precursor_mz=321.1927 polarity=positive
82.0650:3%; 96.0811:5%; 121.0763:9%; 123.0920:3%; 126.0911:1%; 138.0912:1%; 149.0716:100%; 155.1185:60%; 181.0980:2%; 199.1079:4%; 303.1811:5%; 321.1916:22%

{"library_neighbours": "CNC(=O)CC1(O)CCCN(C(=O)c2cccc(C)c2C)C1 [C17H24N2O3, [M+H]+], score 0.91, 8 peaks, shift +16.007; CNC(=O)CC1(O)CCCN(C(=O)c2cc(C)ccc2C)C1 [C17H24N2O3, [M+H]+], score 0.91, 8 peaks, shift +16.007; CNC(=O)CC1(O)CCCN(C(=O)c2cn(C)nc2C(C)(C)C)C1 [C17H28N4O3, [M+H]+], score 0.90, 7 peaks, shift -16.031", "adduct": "[M+H]+", "neutral_mass": "320.1848", "formula": "C16H24N4O3", "fragments": "155.1185 C8H15N2O+, 149.0716 C8H9N2O+, 121.0763 C7H9N2+", "rdbe": "7", "smiles": "CNC(=O)CC1(O)CCCN(C(=O)c2cnn(C)c2C2CC2)C1", "instrument": "Bruker timsTOF Pro 2", "collision_energy": "20 eV", "ccs": "173.2"}
